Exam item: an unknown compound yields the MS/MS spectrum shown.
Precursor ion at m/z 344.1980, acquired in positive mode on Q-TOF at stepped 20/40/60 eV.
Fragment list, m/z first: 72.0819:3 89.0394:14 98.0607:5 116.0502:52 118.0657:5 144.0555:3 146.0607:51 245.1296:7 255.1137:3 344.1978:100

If [M+H]+ is correct, the neutral compound is 344.1980 - 1.0073 = 343.1907 Da.
At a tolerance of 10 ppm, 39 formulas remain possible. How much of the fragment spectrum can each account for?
C12H25N9OS +1.3 ppm, 96%
C19H25N3O3 +3.3 ppm, 96%
C13H26N7O2P +6.3 ppm, 96%
Candidate C19H25N3O3 preferred (+3.3 ppm, RDBE 9); candidates such as C12H25N9OS achieve the same coverage only with more heteroatom kinds.
Interpreting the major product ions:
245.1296 C14H17N2O2+, loss of C5H9NO
146.0607 C9H8NO+, loss of C10H18N2O2
116.0502 C8H6N+, loss of C11H20N2O3
98.0607 C5H8NO+, loss of C14H18N2O2
89.0394 C7H5+, loss of C12H21N3O3
Confirmed: COc1ccc(C#N)cc1CN1CCCC(O)(C(=O)N2CCCC2)C1 (C19H25N3O3).
